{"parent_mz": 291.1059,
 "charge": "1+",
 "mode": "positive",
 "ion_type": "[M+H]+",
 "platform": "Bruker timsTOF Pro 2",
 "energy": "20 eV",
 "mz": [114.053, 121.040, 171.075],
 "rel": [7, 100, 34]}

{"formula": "C11H13F3N4O2", "groups": "amide; urea; pyridine; trifluoromethyl", "smiles": "CN(CC(F)(F)F)C(=O)CNC(=O)Nc1cccnc1"}
